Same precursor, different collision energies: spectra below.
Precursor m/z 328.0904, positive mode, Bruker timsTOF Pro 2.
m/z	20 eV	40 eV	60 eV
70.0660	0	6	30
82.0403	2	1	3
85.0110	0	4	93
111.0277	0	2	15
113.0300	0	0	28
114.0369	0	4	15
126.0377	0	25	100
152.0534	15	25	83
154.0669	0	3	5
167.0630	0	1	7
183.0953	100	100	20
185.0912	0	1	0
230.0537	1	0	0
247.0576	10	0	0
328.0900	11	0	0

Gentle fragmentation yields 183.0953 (C9H15N2S+) as the main ion, while stronger fragmentation makes 126.0377 (C6H8NS+) the main ion.
{"adduct": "[M+H]+", "fragments": "247.0576 C9H15N2O2S2+; 183.0953 C9H15N2S+; 152.0534 C8H10NS+; 126.0377 C6H8NS+; 114.0369 C5H8NS+; 113.0300 C5H7NS+; 111.0277 C6H7S+; 70.0660 C4H8N+", "formula": "C12H17N5O2S2", "smiles": "C1CCC(N(C)S(=O)(=O)c2cn(C)nn2)c2sc(C)nc21"}
